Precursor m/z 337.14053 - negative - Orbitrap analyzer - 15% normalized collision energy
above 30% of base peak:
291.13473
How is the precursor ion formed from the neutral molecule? [M+HCOO]-
NEUTRAL_LOSSES: CH2O2 (formic acid from the adduct) to 291.13473
Proposed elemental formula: C15H20N2O4
Q: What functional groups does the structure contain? amide; pyridine
Assigned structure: C1C(NC(=O)c2cncc(O)c2)CCOC12CCOCC2
